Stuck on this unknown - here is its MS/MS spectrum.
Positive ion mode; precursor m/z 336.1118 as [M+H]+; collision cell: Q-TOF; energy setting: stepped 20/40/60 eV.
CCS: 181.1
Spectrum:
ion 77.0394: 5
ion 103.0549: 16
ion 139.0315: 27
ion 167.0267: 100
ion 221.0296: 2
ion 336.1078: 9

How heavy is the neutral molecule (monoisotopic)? 335.1037
Which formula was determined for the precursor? C16H19ClN3O3+
Propose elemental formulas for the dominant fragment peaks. 167.0267 C9H8ClO+, 139.0315 C8H8Cl+, 103.0549 C8H7+, 77.0394 C6H5+
Can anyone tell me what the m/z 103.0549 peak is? C8H7+
Molecular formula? C16H18ClN3O3
Give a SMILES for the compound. Cc1cc(C(=O)N2CCC(c3n[nH]c(=O)o3)CC2)c(C)cc1Cl
